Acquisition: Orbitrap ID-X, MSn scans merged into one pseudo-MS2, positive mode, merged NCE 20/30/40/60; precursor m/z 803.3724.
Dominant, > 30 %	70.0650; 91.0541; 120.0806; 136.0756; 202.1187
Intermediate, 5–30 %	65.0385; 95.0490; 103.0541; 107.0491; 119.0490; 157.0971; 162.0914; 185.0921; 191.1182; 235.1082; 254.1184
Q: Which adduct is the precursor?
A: [M+H]+
Q: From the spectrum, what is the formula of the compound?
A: C40H50N8O10
Q: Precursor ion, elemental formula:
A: C40H51N8O10+
Q: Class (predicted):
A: Amino acids, peptides, and analogues
Q: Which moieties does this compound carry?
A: amide; phenol; alcohol; primary amine; benzene ring; pyrrolidine
Q: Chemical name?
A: Dermorphin
Q: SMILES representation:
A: c1cc(O)ccc1CC(N)C(=O)NC(C)C(=O)NC(Cc1ccccc1)C(=O)NCC(=O)NC(Cc1ccc(O)cc1)C(=O)N1CCCC1C(=O)NC(CO)C(N)=O
